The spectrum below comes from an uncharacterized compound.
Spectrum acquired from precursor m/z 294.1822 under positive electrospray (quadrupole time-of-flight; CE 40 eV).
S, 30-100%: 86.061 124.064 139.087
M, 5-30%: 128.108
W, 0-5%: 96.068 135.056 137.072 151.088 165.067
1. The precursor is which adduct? [M+H]+
2. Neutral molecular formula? C15H23N3O3
3. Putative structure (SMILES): COc1ncc(C)cc1NC(=O)C1CN(C(C)C)CCO1
